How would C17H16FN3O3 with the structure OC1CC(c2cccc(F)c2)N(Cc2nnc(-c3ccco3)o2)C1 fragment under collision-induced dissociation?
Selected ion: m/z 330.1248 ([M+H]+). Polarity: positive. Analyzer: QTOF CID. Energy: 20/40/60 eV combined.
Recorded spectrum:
330.1259 32 C17H17FN3O3+
194.0985 999 C11H13FNO+
176.0880 129 C11H11FN+
159.0616 30 C11H8F+
149.0771 99 C10H10F+
147.0615 215 C10H8F+
146.0539 42
127.0552 66
123.0619 22 C8H8F+
109.0457 318 C7H6F+
Ion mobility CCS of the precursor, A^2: 178.3
